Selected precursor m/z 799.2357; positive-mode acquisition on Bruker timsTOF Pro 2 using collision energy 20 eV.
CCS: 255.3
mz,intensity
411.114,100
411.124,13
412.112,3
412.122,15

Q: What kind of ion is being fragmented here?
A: [2M+Na]+
Q: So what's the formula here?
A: C20H18F2N2O4
